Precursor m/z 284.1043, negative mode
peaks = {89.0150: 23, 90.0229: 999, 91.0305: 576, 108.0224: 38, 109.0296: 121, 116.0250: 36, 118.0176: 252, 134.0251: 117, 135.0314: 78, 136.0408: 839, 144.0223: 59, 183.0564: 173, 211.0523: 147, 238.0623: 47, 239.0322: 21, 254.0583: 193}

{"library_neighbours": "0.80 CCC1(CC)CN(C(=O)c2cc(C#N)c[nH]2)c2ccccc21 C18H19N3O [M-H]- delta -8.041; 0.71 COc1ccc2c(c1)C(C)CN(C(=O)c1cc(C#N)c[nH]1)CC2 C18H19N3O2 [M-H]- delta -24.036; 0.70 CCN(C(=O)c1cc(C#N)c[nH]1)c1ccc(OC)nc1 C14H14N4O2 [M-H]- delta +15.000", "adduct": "[M-H]-", "candidate_formulas": "C15H15N3O3 (+0.8 ppm), C8H15N9OS (-1.6 ppm), C8H21ClN5O2P (-2.0 ppm), C9H21Cl2N5O (-2.6 ppm), C13H12FN7 (-7.9 ppm); 29 CHNOPSFCl formulas within 10 ppm", "formula": "C15H15N3O3", "precursor_ion": "C15H14N3O3-", "fragments": "118.0176 C6H2N2O-; 91.0305 C5H3N2-; 90.0229 C5H2N2-", "groups": "amide, methoxy, nitrile, benzene ring", "smiles": "COc1ccc(OC)c(CNC(=O)c2cc(C#N)c[nH]2)c1", "instrument": "Bruker timsTOF Pro 2", "collision_energy": "40 eV", "ccs": "169.3"}
